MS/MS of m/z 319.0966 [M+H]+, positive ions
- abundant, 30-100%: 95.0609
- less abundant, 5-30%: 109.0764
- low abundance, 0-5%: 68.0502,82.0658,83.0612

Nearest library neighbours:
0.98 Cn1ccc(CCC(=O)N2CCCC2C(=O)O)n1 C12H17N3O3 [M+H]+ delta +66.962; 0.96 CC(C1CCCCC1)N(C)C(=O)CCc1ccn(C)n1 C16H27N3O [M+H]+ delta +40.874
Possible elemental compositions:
C11H8F2N10 (-2.6 ppm), C15H15ClN4O2 (+3.0 ppm), C12H15FN2O7 (+9.4 ppm); 74 CHNOPSFCl formulas within 10 ppm
Proposed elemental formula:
C15H15ClN4O2
Fragmentation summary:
109.0764 C6H9N2+; 95.0609 C5H7N2+; 83.0612 C4H7N2+
Which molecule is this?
3-(3-chloro-2-methoxyphenyl)-5-[2-(1-methyl-1H-pyrazol-3-yl)ethyl]-1,2,4-oxadiazole
Proposed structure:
COc1c(Cl)cccc1-c1noc(CCc2ccn(C)n2)n1
Instrument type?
Bruker timsTOF Pro 2
Energy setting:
60 eV
